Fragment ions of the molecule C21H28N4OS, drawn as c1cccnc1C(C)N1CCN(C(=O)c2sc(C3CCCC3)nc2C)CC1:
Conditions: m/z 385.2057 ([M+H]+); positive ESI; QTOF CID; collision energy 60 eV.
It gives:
70.996 15
78.035 11
80.050 4
98.007 19
106.066 36
122.097 5
126.001 3
166.069 100
194.064 39
CCS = 203.7
